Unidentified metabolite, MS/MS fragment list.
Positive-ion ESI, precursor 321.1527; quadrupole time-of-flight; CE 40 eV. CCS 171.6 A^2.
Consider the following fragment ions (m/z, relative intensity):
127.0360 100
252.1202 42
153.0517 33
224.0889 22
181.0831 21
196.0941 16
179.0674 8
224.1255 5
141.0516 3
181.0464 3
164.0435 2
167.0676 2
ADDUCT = [M+H]+
NEUTRAL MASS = 320.1449
PRECURSOR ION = C16H19F2N4O+
FRAGMENTS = 252.1202 C14H16F2NO+, 224.0889 C12H12F2NO+, 181.0831 C11H11F2+, 153.0517 C9H7F2+, 127.0360 C7H5F2+
FORMULA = C16H18F2N4O
RDBE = 9
GROUPS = amide, benzene ring, piperidine, aryl fluoride
SMILES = O=C(CCn1ccnn1)N1CCCC(c2cc(F)ccc2F)C1
